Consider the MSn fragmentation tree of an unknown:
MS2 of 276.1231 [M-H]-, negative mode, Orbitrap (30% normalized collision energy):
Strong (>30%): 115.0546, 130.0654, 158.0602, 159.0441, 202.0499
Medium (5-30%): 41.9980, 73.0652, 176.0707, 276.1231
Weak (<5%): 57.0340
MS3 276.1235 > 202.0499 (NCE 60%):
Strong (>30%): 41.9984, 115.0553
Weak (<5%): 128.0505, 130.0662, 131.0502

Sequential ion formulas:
C15H18NO4- -(C4H10O)-> C11H8NO3-
- Which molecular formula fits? C15H19NO4
- Any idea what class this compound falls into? Organoheterocyclic compounds > Tetrahydroisoquinolines
- What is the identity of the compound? Boc-D-Tic-OH
- Structure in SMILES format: c1cccc2c1CN(C(=O)OC(C)(C)C)C(C(=O)O)C2
